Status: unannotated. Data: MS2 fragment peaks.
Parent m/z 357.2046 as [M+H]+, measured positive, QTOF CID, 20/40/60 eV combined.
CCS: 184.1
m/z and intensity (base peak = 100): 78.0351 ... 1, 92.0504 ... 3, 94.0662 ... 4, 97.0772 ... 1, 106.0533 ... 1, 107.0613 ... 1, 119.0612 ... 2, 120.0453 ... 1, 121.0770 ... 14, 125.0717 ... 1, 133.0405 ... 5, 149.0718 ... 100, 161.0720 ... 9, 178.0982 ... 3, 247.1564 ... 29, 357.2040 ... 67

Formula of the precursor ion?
C18H25N6O2+
Q: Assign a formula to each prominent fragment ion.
247.1564 C13H19N4O+, 178.0982 C9H12N3O+, 161.0720 C9H9N2O+, 149.0718 C8H9N2O+, 133.0405 C7H5N2O+, 121.0770 C7H9N2+
If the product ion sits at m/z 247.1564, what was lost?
C5H6N2O
Which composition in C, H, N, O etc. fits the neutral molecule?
C18H24N6O2
Groups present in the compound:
amide; tertiary amine; aniline nitrogen; pyridine; piperazine
Inferred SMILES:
CN(C)c1ccncc1C(=O)N1CCN(C)C(c2nc(C3CC3)no2)C1
